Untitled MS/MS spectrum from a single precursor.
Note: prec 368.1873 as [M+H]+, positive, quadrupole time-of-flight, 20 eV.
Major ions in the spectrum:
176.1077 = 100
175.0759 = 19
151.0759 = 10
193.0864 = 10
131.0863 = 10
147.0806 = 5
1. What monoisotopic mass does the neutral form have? 367.1784
2. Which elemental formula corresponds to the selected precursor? C22H26NO4+
3. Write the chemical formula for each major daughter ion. 193.0864 C11H13O3+; 176.1077 C11H14NO+; 175.0759 C11H11O2+; 151.0759 C9H11O2+; 131.0863 C10H11+
4. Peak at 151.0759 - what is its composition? C9H11O2+
5. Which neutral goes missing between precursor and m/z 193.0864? C11H13NO
6. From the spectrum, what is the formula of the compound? C22H25NO4
7. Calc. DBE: 11
8. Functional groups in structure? carboxylic acid, amide, methoxy, benzene ring
9. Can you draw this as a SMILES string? COc1cccc(C(C)(CC(=O)O)NC(=O)C2CCCc3ccccc32)c1
10. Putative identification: 3-(3-methoxyphenyl)-3-[(1,2,3,4-tetrahydronaphthalen-1-yl)formamido]butanoic acid
